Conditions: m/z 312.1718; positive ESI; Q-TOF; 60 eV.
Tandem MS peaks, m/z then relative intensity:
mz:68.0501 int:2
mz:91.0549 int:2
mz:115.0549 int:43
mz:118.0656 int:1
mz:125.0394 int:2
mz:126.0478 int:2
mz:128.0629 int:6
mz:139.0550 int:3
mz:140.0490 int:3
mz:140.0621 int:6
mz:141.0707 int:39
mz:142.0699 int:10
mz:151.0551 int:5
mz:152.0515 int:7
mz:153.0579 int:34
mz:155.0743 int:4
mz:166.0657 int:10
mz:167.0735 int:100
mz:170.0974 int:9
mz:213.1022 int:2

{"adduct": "[M+H]+", "candidate_formulas": "C9H23FN7O2P (+3.3 ppm), C18H21N3O2 (+3.7 ppm), C13H22ClN7 (+6.4 ppm); 25 CHNOPSFCl formulas within 10 ppm", "formula": "C18H21N3O2", "fragments": "170.0974 C12H12N+, 167.0735 C12H9N+, 166.0657 C12H8N+, 153.0579 C11H7N+, 152.0515 C11H6N+", "smiles": "Cc1cccc(-c2cncc(C(=O)NC3CNCC3OC)c2)c1", "name": "rac-N-[(3R,4R)-4-methoxypyrrolidin-3-yl]-5-(3-methylphenyl)pyridine-3-carboxamide"}
